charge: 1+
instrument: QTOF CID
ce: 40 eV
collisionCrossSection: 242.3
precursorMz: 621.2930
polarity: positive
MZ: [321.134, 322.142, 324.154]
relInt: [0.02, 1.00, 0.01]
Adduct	[2M+Na]+
Formula	C18H21NO3
Fragments	322.142 C18H21NNaO3+
Rdbe	9
